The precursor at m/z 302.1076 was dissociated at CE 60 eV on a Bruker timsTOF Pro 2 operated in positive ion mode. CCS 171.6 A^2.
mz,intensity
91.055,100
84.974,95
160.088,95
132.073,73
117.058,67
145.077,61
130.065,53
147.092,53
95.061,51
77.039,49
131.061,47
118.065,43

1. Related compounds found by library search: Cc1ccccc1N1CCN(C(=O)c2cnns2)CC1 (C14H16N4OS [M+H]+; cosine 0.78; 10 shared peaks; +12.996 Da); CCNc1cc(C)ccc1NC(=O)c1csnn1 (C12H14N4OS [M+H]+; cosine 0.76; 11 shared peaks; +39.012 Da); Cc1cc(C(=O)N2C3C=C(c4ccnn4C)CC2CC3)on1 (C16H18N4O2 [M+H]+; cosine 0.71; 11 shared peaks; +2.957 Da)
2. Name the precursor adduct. [M+H]+
3. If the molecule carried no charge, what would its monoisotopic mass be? 301.0997
4. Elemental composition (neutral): C14H15N5OS
5. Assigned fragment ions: 160.088 C9H10N3+; 147.092 C9H11N2+; 145.077 C9H9N2+; 131.061 C8H7N2+; 130.065 C9H8N+; 118.065 C8H8N+; 117.058 C8H7N+; 91.055 C7H7+
6. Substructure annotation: amide, pyrrolidine, pyrazole
7. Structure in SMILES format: Cn1nccc1C1=CC2CCC(C1)N2C(=O)c1csnn1
